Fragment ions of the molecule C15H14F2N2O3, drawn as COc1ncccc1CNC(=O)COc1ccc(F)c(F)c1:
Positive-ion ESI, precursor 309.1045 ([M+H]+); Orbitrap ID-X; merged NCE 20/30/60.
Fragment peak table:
Weak (below 5%): 65.0383 80.0491 [C5H6N+] 105.0570 [C7H7N+] 120.0442 [C7H6NO+] 121.0520 [C7H7NO+] 137.0709 [C7H9N2O+] 165.0657 [C8H9N2O2+] | Medium (5-30%): 92.0492 [C6H6N+] 93.0570 [C6H7N+] 94.0648 [C6H8N+] 108.0441 [C6H6NO+] 123.0674 [C7H9NO+] 149.0708 [C8H9N2O+] 151.0864 [C8H11N2O+] | Strong (above 30% of base peak): 110.0598 [C6H8NO+] 122.0597 [C7H8NO+] 123.0551 [C6H7N2O+] 309.1045 [C15H15F2N2O3+]
